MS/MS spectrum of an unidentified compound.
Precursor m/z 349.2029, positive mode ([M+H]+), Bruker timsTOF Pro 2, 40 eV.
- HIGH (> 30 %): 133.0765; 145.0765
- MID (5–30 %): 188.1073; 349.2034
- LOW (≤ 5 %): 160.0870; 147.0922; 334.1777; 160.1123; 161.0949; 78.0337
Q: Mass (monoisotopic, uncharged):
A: 348.1950
Q: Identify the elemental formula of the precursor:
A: C21H25N4O+
Q: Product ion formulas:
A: 188.1073 C12H14NO+, 145.0765 C9H9N2+, 133.0765 C8H9N2+
Q: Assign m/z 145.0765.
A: C9H9N2+
Q: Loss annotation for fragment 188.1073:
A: C9H11N3
Q: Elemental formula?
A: C21H24N4O
Q: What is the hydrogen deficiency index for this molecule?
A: 12
Q: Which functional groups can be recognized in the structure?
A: lactam; secondary amine; benzene ring; pyridine; imidazole
Q: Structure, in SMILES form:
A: Cc1nc2ccccn2c1CNC(C)c1ccc2c(c1)C(C)(C)C(=O)N2
